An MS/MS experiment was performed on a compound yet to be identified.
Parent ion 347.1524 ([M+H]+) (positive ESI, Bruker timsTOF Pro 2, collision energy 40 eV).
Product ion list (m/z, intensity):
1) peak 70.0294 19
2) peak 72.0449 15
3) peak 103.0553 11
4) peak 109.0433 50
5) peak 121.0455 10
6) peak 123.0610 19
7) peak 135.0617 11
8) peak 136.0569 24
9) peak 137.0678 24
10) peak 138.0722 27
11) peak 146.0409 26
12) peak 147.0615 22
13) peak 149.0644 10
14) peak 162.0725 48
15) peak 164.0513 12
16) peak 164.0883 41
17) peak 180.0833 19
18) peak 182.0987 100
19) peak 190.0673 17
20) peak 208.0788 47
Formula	C17H19FN4O3
Smiles	O=C(NCc1nc(C2CC2)no1)N1CCOC(c2cccc(F)c2)C1
Name	N-[(3-cyclopropyl-1,2,4-oxadiazol-5-yl)methyl]-2-(3-fluorophenyl)morpholine-4-carboxamide
